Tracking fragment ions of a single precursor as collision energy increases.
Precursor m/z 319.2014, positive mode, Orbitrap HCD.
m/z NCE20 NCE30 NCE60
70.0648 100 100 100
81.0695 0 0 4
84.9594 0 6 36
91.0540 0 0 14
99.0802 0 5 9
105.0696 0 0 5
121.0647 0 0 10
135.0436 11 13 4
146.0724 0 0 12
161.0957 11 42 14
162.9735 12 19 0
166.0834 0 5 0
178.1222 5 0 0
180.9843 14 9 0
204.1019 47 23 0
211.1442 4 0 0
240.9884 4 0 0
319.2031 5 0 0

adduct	[M+H]+
fragments	204.1019 C12H14NO2+; 161.0957 C11H13O+; 146.0724 C10H10O+; 91.0540 C7H7+; 70.0648 C4H8N+
formula	C18H26N2O3
smiles	c1cc(OC)ccc1C1CCCN1C(=O)NCC1CCOCC1
